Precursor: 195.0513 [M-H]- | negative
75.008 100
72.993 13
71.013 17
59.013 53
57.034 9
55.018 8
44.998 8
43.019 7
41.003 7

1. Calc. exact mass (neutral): 196.0583
2. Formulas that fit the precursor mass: C6H12O7 (+1.4 ppm), C7H16O2S2 (-3.0 ppm), C7H11ClF2N2 (+3.5 ppm), C5H10F2N4S (-4.3 ppm)
3. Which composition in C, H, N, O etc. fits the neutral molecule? C6H12O7
4. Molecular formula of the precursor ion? C6H11O7-
5. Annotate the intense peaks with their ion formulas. 75.008 C2H3O3-, 72.993 C2HO3-, 71.013 C3H3O2-, 59.013 C2H3O2-, 57.034 C3H5O-
6. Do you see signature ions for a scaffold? 59.013 = acetate or sugar cross-ring ion
7. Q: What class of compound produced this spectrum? Carbohydrates and carbohydrate conjugates
8. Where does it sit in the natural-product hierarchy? Carbohydrates > Saccharides
9. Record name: gluconic acid
10. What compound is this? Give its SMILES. C(O)C(O)C(O)C(O)C(O)C(=O)O
11. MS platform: Orbitrap ID-X
12. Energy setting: NCE 60%
